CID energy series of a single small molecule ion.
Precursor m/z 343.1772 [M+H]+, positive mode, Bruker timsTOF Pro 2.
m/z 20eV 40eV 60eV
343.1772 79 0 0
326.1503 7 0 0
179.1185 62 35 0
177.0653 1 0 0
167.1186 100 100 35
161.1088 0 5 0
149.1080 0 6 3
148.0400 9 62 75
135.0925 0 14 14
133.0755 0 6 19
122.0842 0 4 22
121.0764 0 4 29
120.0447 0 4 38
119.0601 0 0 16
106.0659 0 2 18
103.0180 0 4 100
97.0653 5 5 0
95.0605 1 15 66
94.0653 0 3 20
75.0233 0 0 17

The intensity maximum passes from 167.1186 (C9H15N2O+) at low energy to 103.0180 (C7H3O+) at high energy.
Major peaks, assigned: 179.1185 C10H15N2O+; 167.1186 C9H15N2O+; 148.0400 C8H6NO2+; 135.0925 C8H11N2+; 133.0755 C8H9N2+; 122.0842 C7H10N2+; 121.0764 C7H9N2+; 120.0447 C7H6NO+
What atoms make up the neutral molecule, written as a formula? C18H22N4O3
Deduced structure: Cn1nccc1C1OCCCC1CNC(=O)c1ccc(C(N)=O)cc1
Assigned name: N1-{[(2R,3S)-2-(1-methyl-1H-pyrazol-5-yl)oxan-3-yl]methyl}benzene-1,4-dicarboxamide
